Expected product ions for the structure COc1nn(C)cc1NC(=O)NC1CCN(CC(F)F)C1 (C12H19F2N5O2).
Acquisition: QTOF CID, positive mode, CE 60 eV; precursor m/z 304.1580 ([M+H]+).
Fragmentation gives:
s [over 30%]: m/z 134.078	92.031
m [5 to 30%]: m/z 132.062	126.067	114.072	94.047	83.074	74.041	65.020
w [up to 5%]: m/z 139.038	113.059	112.056	82.066	81.057	80.050	68.050
